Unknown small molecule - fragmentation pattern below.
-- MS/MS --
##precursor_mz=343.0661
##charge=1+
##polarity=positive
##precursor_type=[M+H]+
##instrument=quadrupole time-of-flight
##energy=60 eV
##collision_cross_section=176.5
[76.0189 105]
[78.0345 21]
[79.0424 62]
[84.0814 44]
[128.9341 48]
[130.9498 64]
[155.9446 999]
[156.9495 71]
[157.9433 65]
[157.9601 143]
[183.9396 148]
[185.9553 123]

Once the [M+H]+ adduct is accounted for, M = 343.0661 - 1.0073 = 342.0588 Da.
Allowing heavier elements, C14H19BrN2O3 fits at +2.7 ppm (RDBE 6).
Assign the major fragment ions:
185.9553 C6H5BrNO+, loss of C8H15NO2
183.9396 C6H3BrNO+, loss of C8H17NO2
157.9601 C5H5BrN+, loss of C9H15NO3
155.9446 C5H3BrN+, loss of C9H17NO3
84.0814 C5H10N+, loss of C9H10BrNO3
79.0424 C5H5N+, loss of C9H15BrNO3
76.0189 C5H2N+, loss of C9H18BrNO3
For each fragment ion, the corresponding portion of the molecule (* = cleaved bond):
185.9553 *C(=O)c1cncc(Br)c1
183.9396 *C(=O)c1cncc(Br)c1
157.9601 *c1cncc(Br)c1
155.9446 *c1cncc(Br)c1
Record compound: 4-(5-bromopyridine-3-carbonyl)-6-(methoxymethyl)-2,2-dimethylmorpholine [C14H19BrN2O3] COCC1CN(C(=O)c2cncc(Br)c2)CC(C)(C)O1
